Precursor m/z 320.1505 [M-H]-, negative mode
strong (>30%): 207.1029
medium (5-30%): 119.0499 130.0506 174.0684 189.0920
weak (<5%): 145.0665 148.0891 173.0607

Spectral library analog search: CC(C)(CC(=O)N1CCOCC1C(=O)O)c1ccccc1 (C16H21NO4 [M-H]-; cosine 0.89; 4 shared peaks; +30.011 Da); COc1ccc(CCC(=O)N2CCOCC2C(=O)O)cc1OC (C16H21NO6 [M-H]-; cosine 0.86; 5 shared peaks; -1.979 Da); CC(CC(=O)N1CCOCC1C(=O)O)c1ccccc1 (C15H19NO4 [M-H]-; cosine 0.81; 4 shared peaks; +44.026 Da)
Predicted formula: C17H23NO5
What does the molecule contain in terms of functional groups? carboxylic acid, amide, methoxy, benzene ring, morpholine
What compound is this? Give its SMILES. COc1ccc(CCCCC(=O)N2CCOCC2C(=O)O)cc1
Which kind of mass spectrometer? Bruker timsTOF Pro 2
CE: 40 eV
Collision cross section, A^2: 177.6
